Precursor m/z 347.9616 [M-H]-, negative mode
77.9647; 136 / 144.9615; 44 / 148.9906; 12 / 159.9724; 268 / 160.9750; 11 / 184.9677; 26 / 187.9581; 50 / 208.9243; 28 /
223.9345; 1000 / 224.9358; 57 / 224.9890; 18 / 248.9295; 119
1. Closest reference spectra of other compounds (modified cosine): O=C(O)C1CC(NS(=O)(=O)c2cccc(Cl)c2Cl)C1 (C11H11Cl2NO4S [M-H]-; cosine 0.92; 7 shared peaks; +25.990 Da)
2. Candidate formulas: C11H9Cl2N3O4S (-0.6 ppm), C18H5ClNO3P (-2.0 ppm), C13H2F3N5S2 (-4.3 ppm), C7H8Cl2F2N5O3P (-6.0 ppm); 97 CHNOPSFCl formulas within 10 ppm
3. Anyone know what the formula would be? C11H9Cl2N3O4S
4. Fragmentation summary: 223.9345 C6H4Cl2NO2S-; 187.9581 C6H3ClNO2S-; 144.9615 C6H3Cl2-; 77.9647 NO2S-
5. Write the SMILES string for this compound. O=C(O)c1cc(NS(=O)(=O)c2cccc(Cl)c2Cl)nn1C
6. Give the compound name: 3-(2,3-dichlorobenzenesulfonamido)-1-methyl-1H-pyrazole-5-carboxylic acid
7. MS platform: Bruker timsTOF Pro 2
8. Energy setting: 40 eV
9. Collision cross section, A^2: 182.1
